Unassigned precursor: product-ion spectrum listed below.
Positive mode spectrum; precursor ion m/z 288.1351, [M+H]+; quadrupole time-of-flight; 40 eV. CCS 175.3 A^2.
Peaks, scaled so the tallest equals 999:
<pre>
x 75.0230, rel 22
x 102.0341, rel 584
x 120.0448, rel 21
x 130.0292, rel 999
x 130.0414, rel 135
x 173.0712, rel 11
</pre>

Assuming [M+H]+, what neutral mass results? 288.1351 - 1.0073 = 287.1278 Da.
Formula: C15H17N3O3, +2.9 ppm, RDBE 9 (one of 28 candidates at 10 ppm).
Product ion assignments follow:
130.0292 C8H4NO+, loss of C7H14N2O2
102.0341 C7H4N+, loss of C8H14N2O3
Cleavage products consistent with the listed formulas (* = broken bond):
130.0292 *C(=O)c1cccc(C#N)c1
102.0341 *c1cccc(C#N)c1
Matched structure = ethyl 4-(3-cyanobenzoyl)piperazine-1-carboxylate, C15H17N3O3, O(CC)C(=O)N1CCN(C(=O)c2cccc(C#N)c2)CC1
